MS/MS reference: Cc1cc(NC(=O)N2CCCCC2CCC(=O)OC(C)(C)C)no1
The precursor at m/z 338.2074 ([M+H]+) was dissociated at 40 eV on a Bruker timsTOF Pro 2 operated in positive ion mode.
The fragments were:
mz,intensity,formula
166.0868,5,C9H12NO2+
158.1179,9,C8H16NO2+
140.1076,100,C8H14NO+
138.0919,10,C8H12NO+
125.0349,7,C5H5N2O2+
123.0808,4,C8H11O+
99.0558,10,C4H7N2O+
95.0860,3,C7H11+
Collision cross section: 182.7
